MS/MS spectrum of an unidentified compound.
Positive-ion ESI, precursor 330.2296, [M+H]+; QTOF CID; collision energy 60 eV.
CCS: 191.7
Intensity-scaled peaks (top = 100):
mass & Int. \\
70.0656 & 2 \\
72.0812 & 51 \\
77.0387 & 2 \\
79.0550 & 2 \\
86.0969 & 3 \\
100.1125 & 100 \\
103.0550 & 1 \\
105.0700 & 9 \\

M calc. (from [M+H]+): 330.2296 - 1.0073 = 329.2223 Da
10 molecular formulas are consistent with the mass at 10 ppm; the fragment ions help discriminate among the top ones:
C15H28FN5O2 -1.2 ppm, 100%
C18H27N5O +2.3 ppm, 100%
C16H32N3O2P -2.7 ppm, 99%
Result: C18H27N5O (+2.3 ppm, RDBE 8). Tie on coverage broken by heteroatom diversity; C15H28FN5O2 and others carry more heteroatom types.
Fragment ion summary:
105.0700 C8H9+, loss of C10H19N5O
100.1125 C6H14N+, loss of C12H14N4O
72.0812 C4H10N+, loss of C14H18N4O
Likely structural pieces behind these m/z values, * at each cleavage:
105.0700 *Cc1ccc(C)cc1
100.1125 *CCN(CC)CC
72.0812 *N(CC)CC
Thus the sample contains 3-{1-[2-(diethylamino)ethyl]-1H-pyrazol-4-yl}-1-[(4-methylphenyl)methyl]urea (C18H27N5O), drawn as CCN(CC)CCn1cc(NC(=O)NCc2ccc(C)cc2)cn1.
